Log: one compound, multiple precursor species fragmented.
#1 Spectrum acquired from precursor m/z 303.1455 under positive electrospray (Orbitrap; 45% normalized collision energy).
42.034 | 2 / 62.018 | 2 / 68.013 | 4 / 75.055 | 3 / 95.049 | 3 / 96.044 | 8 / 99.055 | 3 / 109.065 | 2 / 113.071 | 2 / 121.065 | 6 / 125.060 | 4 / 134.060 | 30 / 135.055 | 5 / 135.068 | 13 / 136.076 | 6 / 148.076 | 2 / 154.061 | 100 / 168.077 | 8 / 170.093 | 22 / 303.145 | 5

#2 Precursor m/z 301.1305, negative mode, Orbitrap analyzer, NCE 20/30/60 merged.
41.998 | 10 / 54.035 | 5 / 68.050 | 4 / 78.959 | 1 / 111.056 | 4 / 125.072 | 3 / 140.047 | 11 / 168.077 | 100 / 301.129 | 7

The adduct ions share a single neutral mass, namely 302.1382 from 303.1455 as [M+H]+, 302.1378 from 301.1305 as [M-H]-.
Q: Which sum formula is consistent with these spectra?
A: C15H18N4O3
Q: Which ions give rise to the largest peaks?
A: from the [M-H]- precursor, 168.077 C7H10N3O2-; 140.047 C5H6N3O2-; 54.035 C3H4N-; 41.998 CNO-
Q: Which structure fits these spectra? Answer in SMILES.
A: CCN(N=Cc1ccc(OC)cc1)c1cc(=O)n(C)c(=O)[nH]1
